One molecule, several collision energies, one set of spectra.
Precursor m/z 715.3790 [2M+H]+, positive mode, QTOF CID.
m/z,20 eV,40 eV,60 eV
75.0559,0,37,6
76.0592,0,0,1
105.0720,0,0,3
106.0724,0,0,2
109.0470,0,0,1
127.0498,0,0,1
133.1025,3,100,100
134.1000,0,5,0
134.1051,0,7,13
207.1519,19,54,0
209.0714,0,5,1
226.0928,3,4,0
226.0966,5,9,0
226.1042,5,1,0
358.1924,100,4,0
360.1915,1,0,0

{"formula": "C20H24FN3O2", "smiles": "Cc1ccc(C)c(C(C)NC(=O)CNC(=O)NCc2ccc(F)cc2)c1", "name": "N-[1-(2,5-dimethylphenyl)ethyl]-2-({[(4-fluorophenyl)methyl]carbamoyl}amino)acetamide"}
